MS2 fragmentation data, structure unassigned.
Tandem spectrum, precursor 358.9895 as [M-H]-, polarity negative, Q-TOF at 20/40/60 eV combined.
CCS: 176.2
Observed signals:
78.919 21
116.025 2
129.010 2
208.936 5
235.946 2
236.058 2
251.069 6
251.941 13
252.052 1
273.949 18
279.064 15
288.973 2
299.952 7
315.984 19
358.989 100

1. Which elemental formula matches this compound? C13H9BrN6O2
2. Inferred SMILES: Cn1cc(-c2noc(-c3cc(Br)cc4[nH]c(=O)[nH]c34)n2)cn1
